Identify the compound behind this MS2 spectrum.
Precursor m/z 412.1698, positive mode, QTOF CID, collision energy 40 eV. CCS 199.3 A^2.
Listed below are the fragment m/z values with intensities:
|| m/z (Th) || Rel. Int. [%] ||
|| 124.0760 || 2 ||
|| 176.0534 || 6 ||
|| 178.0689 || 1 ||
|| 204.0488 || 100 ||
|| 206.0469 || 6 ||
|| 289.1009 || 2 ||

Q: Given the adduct [M+H]+, what is the neutral mass? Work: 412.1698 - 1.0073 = 411.1625 Da.
Mass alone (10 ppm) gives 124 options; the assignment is C22H25N3O3S, error +2.1 ppm, RDBE 12.
What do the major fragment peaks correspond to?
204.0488 C11H10NOS+, loss of C11H16N2O2
176.0534 C10H10NS+, loss of C12H16N2O3
Pieces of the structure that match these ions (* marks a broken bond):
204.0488 *C(=O)c1sc2nc(C)cc(C)c2c1C
176.0534 *c1sc2nc(C)cc(C)c2c1C
The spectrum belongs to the C22H25N3O3S compound CCN(CC(=O)Nc1cccc(OC)c1)C(=O)c1sc2nc(C)cc(C)c2c1C.
